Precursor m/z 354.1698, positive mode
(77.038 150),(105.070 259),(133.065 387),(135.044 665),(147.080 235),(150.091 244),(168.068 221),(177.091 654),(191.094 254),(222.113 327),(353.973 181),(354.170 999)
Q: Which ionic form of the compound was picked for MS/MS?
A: [M+H-H2O]+
Q: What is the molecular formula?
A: C21H25NO5
Q: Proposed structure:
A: CC1(C)Cc2cccc(OCC(=O)NCC3(O)CCCc4occc43)c2O1
Q: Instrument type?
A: Orbitrap ID-X, MSn scans merged into one pseudo-MS2
Q: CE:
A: NCE 20/30/40/60 merged
